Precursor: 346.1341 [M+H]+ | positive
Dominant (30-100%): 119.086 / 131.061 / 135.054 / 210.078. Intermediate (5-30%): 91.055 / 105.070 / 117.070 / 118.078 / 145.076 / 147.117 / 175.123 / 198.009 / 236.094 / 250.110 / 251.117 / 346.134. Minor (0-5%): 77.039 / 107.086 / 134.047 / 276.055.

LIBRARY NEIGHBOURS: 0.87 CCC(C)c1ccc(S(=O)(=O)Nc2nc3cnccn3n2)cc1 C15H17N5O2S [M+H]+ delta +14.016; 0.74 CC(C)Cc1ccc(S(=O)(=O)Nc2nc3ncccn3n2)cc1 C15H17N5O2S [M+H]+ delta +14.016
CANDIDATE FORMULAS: C16H16F5N3 (+1.1 ppm), C16H19N5O2S (+2.5 ppm), C14H29Cl2NO2S (-8.1 ppm), C13H15N9O3 (-8.6 ppm); 67 CHNOPSFCl formulas within 10 ppm
FORMULA: C16H19N5O2S
FRAGMENTS: 198.009 C5H4N5O2S+; 147.117 C11H15+; 119.086 C9H11+; 118.078 C9H10+; 117.070 C9H9+
DIAGNOSTIC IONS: 77.039 = phenyl
GROUPS: sulfonamide; benzene ring
SMILES: CCC(C)(C)c1ccc(S(=O)(=O)Nc2nc3cnccn3n2)cc1
INSTRUMENT: Bruker timsTOF Pro 2
COLLISION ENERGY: 40 eV
CCS: 188.7
